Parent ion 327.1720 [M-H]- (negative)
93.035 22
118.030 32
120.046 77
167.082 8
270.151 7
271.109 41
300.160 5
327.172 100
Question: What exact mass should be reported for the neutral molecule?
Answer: 328.1787
Question: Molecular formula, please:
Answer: C19H24N2O3
Question: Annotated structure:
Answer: CC1(C)CC(NC(=O)CC2(C#N)CCOCC2)c2ccccc2O1
Question: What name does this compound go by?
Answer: 2-(4-cyanooxan-4-yl)-N-(2,2-dimethyl-3,4-dihydro-2H-1-benzopyran-4-yl)acetamide
Question: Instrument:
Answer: Bruker timsTOF Pro 2
Question: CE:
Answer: stepped 20/40/60 eV
Question: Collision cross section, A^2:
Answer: 183.6
